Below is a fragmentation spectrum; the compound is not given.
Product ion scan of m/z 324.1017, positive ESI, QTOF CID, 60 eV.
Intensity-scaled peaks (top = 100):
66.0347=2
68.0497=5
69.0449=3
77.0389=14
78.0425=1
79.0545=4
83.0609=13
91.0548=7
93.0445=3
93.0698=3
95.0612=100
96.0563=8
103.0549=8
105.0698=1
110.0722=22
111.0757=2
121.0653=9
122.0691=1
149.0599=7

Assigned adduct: [M+H]+. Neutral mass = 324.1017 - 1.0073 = 323.0944 Da.
Taking C14H17N3O4S from the 63 candidates at 10 ppm (+1.4 ppm error, RDBE 8).
Proposed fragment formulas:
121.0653 C8H9O+, loss of C6H9N3O3S
110.0722 C5H8N3+, loss of C9H10O4S
95.0612 C5H7N2+, loss of C9H11NO4S
83.0609 C4H7N2+, loss of C10H11NO4S
77.0389 C6H5+, loss of C8H13N3O4S; phenyl
Top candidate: 3,4-dimethyl-5-{[(1-methyl-1H-pyrazol-4-yl)methyl]sulfamoyl}benzoic acid, C14H17N3O4S, SMILES n1cc(CNS(=O)(=O)c2cc(C(=O)O)cc(C)c2C)cn1C
